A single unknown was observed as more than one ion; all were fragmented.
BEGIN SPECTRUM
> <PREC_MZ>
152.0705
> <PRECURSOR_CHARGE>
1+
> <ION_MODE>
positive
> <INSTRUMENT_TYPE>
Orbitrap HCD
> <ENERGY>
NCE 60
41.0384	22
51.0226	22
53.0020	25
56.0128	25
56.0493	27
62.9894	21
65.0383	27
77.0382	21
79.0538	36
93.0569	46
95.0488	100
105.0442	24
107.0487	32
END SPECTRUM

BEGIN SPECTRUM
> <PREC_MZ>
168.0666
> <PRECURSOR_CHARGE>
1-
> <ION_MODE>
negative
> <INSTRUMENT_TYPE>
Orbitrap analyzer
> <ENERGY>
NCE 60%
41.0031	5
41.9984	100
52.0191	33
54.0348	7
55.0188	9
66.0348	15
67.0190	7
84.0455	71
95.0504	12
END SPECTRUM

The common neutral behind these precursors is 169.0738 from 152.0705 as [M+H-H2O]+, 169.0739 from 168.0666 as [M-H]-.
1. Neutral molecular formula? C8H11NO3
2. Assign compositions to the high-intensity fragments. from the [M-H]- precursor, 95.0504 C6H7O-, 84.0455 C4H6NO-, 66.0348 C4H4N-, 52.0191 C3H2N-, 41.9984 CNO-
3. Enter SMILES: O=C(O)C1(C(=O)NC2CC2)CC1
